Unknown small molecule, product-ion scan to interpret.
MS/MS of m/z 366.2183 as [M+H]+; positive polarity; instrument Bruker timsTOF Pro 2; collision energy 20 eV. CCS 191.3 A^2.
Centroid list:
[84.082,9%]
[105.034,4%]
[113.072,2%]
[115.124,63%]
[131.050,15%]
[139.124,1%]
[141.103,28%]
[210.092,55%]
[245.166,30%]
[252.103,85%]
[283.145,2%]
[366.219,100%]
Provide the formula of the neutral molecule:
C22H27N3O2
Substructure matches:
amide; secondary amine; benzene ring; piperidine
Candidate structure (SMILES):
CNC1CCN(C(=O)CC(NC(=O)c2ccccc2)c2ccccc2)CC1
Identify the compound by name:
N-{3-[4-(methylamino)piperidin-1-yl]-3-oxo-1-phenylpropyl}benzamide
